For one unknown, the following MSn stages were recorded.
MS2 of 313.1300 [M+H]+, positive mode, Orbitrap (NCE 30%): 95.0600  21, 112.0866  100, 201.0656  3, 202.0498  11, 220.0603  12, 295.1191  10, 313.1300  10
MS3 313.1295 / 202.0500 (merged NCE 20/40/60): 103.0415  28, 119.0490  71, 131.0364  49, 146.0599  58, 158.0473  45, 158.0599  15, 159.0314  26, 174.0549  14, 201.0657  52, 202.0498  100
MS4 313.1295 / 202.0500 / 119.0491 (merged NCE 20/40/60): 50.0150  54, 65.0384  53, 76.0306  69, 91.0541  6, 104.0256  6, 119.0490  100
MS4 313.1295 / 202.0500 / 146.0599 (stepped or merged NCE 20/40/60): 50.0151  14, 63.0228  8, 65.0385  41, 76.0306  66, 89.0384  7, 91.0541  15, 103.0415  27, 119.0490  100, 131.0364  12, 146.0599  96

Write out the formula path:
C16H17N4O3+, minus C5H9N3 gives C11H8NO3+, minus C2O2 gives C9H8NO+
Question: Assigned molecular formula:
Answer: C16H16N4O3
Question: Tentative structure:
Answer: n1c[nH]c(CCNC(=O)c2c[nH]c3cc(OC)ccc3c2=O)c1
